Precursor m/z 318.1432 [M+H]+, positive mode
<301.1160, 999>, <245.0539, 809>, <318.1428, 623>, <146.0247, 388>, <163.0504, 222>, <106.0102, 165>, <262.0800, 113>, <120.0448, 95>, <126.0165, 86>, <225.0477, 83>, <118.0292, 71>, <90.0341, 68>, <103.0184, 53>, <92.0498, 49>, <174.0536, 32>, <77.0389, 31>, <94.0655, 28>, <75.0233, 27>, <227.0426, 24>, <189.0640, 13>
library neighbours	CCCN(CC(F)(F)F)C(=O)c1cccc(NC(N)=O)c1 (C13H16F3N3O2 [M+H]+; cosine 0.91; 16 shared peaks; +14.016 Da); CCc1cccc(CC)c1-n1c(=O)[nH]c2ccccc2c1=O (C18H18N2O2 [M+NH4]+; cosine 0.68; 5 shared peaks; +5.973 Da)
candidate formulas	C10H20N7O3P (-1.9 ppm), C14H18F3N3O2 (+2.6 ppm), C12H23N5OS2 (+4.8 ppm), C11H25ClFN3O2S (+6.1 ppm); 38 CHNOPSFCl formulas within 10 ppm
formula	C14H18F3N3O2
smiles	CC(C)CN(CC(F)(F)F)C(=O)c1cccc(NC(N)=O)c1
name	3-(carbamoylamino)-N-(2-methylpropyl)-N-(2,2,2-trifluoroethyl)benzamide
instrument	Bruker timsTOF Pro 2
collision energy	20/40/60 eV combined
ccs	168.5
